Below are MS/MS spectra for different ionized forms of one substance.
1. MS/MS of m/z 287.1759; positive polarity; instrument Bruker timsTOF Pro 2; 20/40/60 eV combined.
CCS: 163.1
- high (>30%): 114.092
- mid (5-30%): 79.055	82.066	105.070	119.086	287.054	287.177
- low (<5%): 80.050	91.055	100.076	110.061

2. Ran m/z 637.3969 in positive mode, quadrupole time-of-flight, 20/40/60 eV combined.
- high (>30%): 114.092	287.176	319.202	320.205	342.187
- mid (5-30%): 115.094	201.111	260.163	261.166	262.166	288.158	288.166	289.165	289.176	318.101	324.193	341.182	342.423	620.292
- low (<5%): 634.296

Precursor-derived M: 318.1948 from 287.1759 as [M+H-CH3OH]+; 318.1948 from 637.3969 as [2M+H]+.
Suggest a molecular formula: C18H26N2O3
Assign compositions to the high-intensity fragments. from the [M+H-CH3OH]+ precursor, 119.086 C9H11+; 114.092 C6H12NO+; 105.070 C8H9+; 82.066 C5H8N+; 79.055 C6H7+
Translate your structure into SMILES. CNC(=O)C1(COC)CCCN1C(=O)CCc1ccccc1C
